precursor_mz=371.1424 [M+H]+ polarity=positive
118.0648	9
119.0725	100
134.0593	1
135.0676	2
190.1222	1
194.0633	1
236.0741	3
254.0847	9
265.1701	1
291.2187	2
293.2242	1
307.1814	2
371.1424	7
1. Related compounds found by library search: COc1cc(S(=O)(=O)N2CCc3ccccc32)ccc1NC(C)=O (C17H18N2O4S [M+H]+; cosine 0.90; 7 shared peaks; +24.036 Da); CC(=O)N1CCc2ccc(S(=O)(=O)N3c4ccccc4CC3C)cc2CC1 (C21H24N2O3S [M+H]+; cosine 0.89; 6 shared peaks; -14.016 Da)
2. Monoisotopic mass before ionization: 370.1351
3. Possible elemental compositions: C20H22N2O3S (0.0 ppm), C12H21ClF6N4 (-2.1 ppm), C15H17F3N6O2 (-3.7 ppm), C13H19FN8O2S (+4.2 ppm); 54 CHNOPSFCl formulas within 5 ppm
4. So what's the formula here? C20H22N2O3S
5. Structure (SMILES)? CC(=O)N1CCc2ccc(S(=O)(=O)N3CCc4ccccc43)cc2CC1
6. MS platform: Orbitrap ID-X
7. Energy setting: 20% (normalized)
